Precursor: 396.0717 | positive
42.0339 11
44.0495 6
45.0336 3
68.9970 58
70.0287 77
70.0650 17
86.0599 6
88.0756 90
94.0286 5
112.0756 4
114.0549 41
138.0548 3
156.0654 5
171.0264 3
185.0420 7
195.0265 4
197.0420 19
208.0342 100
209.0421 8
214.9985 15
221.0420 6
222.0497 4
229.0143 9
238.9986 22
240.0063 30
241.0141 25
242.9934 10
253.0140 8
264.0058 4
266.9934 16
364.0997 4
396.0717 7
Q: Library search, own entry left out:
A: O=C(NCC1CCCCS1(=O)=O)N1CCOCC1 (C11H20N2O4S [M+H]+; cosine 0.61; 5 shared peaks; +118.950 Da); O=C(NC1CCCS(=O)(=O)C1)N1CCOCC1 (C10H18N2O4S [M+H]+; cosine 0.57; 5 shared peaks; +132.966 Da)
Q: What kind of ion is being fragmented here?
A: [M+H]+
Q: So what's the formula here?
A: C21H17NO3S2
Q: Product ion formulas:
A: 214.9985 C12H7S2+, 185.0420 C12H9S+, 88.0756 C4H10NO+, 86.0599 C4H8NO+, 70.0650 C4H8N+, 70.0287 C3H4NO+, 44.0495 C2H6N+, 42.0339 C2H4N+
Q: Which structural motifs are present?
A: benzene ring; morpholine
Q: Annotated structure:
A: O=c1cc(-c2cccc3c2Sc2ccccc2S3)oc(N2CCOCC2)c1
Q: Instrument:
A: Orbitrap ID-X
Q: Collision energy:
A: 60% (normalized)
